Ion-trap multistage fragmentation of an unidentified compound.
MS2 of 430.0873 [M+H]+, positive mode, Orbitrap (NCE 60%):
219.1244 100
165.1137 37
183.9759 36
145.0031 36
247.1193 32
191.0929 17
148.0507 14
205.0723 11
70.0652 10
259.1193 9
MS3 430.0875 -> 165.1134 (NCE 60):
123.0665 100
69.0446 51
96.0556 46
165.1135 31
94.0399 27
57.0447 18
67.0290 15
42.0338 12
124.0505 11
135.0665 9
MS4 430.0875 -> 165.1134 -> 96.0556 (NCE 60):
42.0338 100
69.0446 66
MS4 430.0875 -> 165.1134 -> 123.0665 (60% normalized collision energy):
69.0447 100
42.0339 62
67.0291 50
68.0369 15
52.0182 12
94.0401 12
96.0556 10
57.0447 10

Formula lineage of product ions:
C19H21BrN5O2+ -(C11H8BrNO2)-> C8H13N4+ -(C4H7N)-> C4H6N3+
C19H21BrN5O2+ -(C11H8BrNO2)-> C8H13N4+ -(C3H6)-> C5H7N4+
Composition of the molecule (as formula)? C19H20BrN5O2
Structural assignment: O=C(Nc1cncnc1N1CCCC1)C1CC(=O)N(c2cccc(Br)c2)C1
